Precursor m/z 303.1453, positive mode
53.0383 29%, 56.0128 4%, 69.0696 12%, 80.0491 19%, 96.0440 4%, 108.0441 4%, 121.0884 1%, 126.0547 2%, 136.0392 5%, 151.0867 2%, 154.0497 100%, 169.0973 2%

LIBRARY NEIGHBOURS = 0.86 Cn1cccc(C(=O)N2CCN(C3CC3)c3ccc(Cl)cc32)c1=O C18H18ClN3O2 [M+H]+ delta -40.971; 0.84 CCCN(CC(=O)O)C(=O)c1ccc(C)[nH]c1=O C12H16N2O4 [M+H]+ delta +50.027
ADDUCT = [M+H]+
NEUTRAL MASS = 302.1379
CANDIDATE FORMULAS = C15H18N4O3 (+0.4 ppm), C12H22ClF3N2O (+2.5 ppm), C12H25ClF2N2S (-4.9 ppm); 17 CHNOPSFCl formulas within 5 ppm
FORMULA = C15H18N4O3
SMILES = O=C(NCc1noc(C2CCCC2)n1)c1coc(C2CC2)n1
INSTRUMENT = Orbitrap ID-X
COLLISION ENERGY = 60% (normalized)
